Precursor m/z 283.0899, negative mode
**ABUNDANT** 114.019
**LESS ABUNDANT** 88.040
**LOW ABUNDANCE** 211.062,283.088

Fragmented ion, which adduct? [M-H]-. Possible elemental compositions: C13H14F2N2O3 (-0.3 ppm), C11H16F4N2S (+0.5 ppm), C10H15F3N2O4 (-4.3 ppm), C8H17FN4O4S (+6.1 ppm), C11H19F2O4P (-6.1 ppm); 32 CHNOPSFCl formulas within 10 ppm. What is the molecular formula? C13H14F2N2O3. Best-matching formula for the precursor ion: C13H13F2N2O3-. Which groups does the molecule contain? carboxylic acid; urea; benzene ring; aryl fluoride. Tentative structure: C(=O)(O)CCNC(=O)N1CCc2c(F)cc(F)cc2C1. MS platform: Bruker timsTOF Pro 2. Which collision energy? 20/40/60 eV combined. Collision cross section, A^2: 186.0.
